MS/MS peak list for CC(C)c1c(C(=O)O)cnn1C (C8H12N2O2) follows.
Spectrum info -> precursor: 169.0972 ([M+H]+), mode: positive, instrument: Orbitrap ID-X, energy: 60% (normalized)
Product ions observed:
41.0384 : 65 (C3H5+); 42.0337 : 78; 43.0540 : 40 (C3H7+); 56.0492 : 51; 80.0491 : 17; 82.0647 : 11; 83.0600 : 100 (C4H7N2+); 108.0679 : 11 (C6H8N2+); 109.0393 : 81 (C5H5N2O+); 109.0756 : 50 (C6H9N2+); 135.0550 : 14 (C7H7N2O+); 153.0654 : 18 (C7H9N2O2+)
